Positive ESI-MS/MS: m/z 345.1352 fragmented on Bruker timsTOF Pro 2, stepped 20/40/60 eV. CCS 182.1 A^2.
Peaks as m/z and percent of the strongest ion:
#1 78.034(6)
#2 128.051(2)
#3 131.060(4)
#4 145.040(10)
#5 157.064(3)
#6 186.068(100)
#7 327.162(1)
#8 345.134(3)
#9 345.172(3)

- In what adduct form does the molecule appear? [M+H-NH3]+
- Chemical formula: C20H19N5O2
- Name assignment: (3S)-2-[5-methyl-1-(pyridin-2-yl)-1H-pyrazole-4-carbonyl]-1,2,3,4-tetrahydroisoquinoline-3-carboxamide
- SMILES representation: c1ccc(-n2ncc(C(=O)N3Cc4ccccc4CC3C(N)=O)c2C)nc1
